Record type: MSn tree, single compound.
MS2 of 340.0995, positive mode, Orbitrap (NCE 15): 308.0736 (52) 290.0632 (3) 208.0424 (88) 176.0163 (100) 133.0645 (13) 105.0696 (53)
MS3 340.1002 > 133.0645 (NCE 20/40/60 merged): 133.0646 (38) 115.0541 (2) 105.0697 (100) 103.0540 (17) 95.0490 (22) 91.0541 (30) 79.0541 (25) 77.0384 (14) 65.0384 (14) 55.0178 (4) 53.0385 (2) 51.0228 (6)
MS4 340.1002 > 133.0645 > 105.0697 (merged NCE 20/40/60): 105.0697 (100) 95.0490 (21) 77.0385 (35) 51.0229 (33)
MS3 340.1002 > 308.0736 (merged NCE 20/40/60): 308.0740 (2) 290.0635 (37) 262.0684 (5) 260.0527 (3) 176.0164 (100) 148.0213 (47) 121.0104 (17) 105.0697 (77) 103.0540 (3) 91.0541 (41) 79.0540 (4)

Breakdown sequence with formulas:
C19H18NO3S+ -(C10H9NO2S)-> C9H9O+ -(CO)-> C8H9+
C19H18NO3S+ -(CH4O)-> C18H14NO2S+
{"adduct": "[M+H]+", "formula": "C19H17NO3S", "smiles": "COC(=O)c1sc2ccccc2c1NC(=O)CCc1ccccc1"}
